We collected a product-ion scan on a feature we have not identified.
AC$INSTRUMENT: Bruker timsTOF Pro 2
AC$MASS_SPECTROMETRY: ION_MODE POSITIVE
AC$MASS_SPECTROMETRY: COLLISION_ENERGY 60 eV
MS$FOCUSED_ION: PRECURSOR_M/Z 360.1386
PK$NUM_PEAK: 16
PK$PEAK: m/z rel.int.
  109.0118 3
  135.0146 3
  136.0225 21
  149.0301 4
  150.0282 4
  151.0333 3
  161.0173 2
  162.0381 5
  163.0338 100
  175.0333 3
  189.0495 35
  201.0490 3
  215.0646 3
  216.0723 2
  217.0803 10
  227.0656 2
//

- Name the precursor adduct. [M+H]+
- Based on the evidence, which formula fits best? C18H21N3O3S
- Compound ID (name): (2R)-1-[1-(1,3-benzothiazol-2-yl)piperidine-4-carbonyl]pyrrolidine-2-carboxylic acid
- Propose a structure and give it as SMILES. O=C(O)C1CCCN1C(=O)C1CCN(c2nc3ccccc3s2)CC1
